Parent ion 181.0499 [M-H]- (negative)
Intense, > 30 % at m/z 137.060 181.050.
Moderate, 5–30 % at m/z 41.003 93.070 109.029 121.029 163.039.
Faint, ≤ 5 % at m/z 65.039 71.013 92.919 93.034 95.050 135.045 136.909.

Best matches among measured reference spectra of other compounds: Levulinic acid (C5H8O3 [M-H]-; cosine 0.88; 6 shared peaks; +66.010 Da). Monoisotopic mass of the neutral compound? 182.0579. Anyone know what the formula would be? C9H10O4. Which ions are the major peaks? 163.039 C9H7O3-; 137.060 C8H9O2-; 121.029 C7H5O2-; 109.029 C6H5O2-; 41.003 C2HO-. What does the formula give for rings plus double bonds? 5. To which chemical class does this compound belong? Phenylpropanoic acids. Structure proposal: O=C(O)CCc1ccc(O)cc1O. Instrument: Orbitrap ID-X. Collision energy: stepped or merged NCE 20/30/60.
